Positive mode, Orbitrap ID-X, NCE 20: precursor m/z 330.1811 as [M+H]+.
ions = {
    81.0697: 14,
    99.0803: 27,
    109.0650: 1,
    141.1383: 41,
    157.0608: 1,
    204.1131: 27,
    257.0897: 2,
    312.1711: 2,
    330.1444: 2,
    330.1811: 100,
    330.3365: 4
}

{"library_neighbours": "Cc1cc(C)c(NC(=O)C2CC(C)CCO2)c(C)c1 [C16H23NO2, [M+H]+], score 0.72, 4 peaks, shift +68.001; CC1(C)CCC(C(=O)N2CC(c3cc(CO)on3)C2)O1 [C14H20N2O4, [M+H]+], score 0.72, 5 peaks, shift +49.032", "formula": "C18H23N3O3", "fragments": "204.1131 C11H14N3O+, 141.1383 C8H17N2+, 99.0803 C6H11O+, 81.0697 C6H9+", "smiles": "CC1(C)CCC(C(=O)N2CCN(c3nc4ccccc4o3)CC2)O1"}
